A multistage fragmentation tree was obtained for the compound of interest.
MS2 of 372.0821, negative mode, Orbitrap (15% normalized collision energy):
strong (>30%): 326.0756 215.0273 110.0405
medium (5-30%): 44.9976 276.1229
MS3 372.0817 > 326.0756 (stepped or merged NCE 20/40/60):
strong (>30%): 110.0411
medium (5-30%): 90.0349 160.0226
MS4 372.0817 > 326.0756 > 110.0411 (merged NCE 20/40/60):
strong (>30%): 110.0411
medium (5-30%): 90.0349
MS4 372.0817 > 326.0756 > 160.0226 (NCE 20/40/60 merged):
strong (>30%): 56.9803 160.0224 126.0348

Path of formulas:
C18H15FN3O3S- -(CH2O2)-> C17H13FN3OS- -(C11H8N2OS)-> C6H5FN-
C18H15FN3O3S- -(CH2O2)-> C17H13FN3OS- -(C8H7FN2O)-> C9H6NS-
{"adduct": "[M+HCOO]-", "formula": "C17H14FN3OS", "smiles": "O=C(NCc1cccnc1-c1cccs1)Nc1ccccc1F"}
